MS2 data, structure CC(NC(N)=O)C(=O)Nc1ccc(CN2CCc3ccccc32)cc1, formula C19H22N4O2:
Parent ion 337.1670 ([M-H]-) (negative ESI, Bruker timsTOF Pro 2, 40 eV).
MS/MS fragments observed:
strong, 30-100%: 176.095 | medium, 5-30%: 113.037,116.051,118.067,132.046,177.103 | weak, 0-5%: 118.063,294.159
